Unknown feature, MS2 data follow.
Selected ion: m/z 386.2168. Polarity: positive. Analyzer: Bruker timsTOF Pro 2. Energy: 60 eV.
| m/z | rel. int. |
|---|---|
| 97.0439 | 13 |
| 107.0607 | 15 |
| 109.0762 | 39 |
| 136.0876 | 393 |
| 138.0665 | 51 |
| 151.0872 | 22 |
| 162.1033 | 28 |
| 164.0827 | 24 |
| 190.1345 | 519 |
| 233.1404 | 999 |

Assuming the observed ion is [M+H]+, M is 386.2168 - 1.0073 = 385.2095 Da.
Accurate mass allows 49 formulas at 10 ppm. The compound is C18H26F3N5O (+1.5 ppm, 7 rings plus double bonds).
Given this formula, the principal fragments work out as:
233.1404 C12H17N4O+, loss of C6H10F3N
138.0665 C6H8N3O+, loss of C12H19F3N2
109.0762 C6H9N2+, loss of C12H18F3N3O
Pieces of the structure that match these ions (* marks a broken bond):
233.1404 *C(=O)NC1CCN(c2cc(C)nc(C)n2)CC1
109.0762 *c1cc(C)nc(C)n1
The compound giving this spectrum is N-[1-(2,6-dimethylpyrimidin-4-yl)piperidin-4-yl]-4-(trifluoromethyl)piperidine-1-carboxamide, C18H26F3N5O, SMILES Cc1cc(N2CCC(NC(=O)N3CCC(C(F)(F)F)CC3)CC2)nc(C)n1.
